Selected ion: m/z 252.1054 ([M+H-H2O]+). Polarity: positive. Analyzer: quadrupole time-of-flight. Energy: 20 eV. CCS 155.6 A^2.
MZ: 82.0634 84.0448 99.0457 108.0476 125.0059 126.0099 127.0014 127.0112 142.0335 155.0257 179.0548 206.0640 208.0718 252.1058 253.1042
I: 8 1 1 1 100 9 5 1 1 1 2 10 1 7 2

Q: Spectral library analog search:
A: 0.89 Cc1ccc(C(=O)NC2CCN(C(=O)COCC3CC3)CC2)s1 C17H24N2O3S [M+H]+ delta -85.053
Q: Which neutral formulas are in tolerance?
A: C13H19NO3S (+0.5 ppm), C11H21F2NS2 (+1.3 ppm), C13H17ClFN3 (-3.0 ppm), C10H20FNO4S (-3.8 ppm); 18 CHNOPSFCl formulas within 10 ppm
Q: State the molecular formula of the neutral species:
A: C13H19NO3S
Q: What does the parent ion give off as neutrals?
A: C2H6O (ethanol) to 206.0640
Q: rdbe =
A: 5
Q: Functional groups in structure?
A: amide; alcohol; thiophene
Q: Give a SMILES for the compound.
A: c1(C)ccc(C(=O)NCC2(O)CC(OCC)C2)s1
